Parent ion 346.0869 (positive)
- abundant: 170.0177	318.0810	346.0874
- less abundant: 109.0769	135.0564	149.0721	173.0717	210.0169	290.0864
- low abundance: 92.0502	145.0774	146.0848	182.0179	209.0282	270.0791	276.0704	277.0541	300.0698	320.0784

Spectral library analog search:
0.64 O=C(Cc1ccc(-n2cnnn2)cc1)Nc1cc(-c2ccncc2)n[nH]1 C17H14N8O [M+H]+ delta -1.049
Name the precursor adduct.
[M+H]+
Candidate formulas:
C16H13ClFN5O (+1.0 ppm), C13H13F2N3O6 (+6.9 ppm), C11H15F4N3O3S (+7.5 ppm), C9H17F6N3S2 (+8.2 ppm); 90 CHNOPSFCl formulas within 10 ppm
Based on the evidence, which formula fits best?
C16H13ClFN5O
Determine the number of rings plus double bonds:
12
Q: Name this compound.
1-(4-chloro-2-fluorophenyl)-5-methyl-N-(4-methylpyridin-2-yl)-1H-1,2,3-triazole-4-carboxamide
Best-matching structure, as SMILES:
Cc1ccnc(NC(=O)c2nnn(-c3ccc(Cl)cc3F)c2C)c1
Which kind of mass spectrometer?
Bruker timsTOF Pro 2
CE:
20 eV
CCS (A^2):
181.6
